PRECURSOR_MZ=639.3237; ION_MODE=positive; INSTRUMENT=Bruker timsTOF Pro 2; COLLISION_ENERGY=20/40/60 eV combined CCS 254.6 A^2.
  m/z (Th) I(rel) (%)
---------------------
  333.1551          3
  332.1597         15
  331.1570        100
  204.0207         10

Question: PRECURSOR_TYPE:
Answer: [2M+Na]+
Question: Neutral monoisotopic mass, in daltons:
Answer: 308.1671
Question: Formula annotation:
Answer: C15H24N4OS
Question: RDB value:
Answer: 6
Question: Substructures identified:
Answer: urea, piperidine
Question: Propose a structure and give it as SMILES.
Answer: CC(C)C1CCCCN1C(=O)NCc1nnc(C2CC2)s1
